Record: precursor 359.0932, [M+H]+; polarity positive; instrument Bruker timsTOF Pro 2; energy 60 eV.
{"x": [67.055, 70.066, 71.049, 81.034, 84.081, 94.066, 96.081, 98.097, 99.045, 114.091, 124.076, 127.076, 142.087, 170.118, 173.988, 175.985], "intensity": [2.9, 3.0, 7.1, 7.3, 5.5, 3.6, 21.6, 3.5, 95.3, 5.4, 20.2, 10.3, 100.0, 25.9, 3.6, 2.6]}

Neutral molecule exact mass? 358.0851. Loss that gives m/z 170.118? C7H5Cl2NO. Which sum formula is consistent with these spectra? C16H20Cl2N2O3. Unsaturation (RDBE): 7. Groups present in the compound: ester, amide, tertiary amine, benzene ring, piperidine, aryl chloride. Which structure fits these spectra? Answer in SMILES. c1cc(Cl)c(NC(=O)CN2CCCC(C(=O)OCC)C2)cc1Cl. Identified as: ethyl 1-{[(2,5-dichlorophenyl)carbamoyl]methyl}piperidine-3-carboxylate.
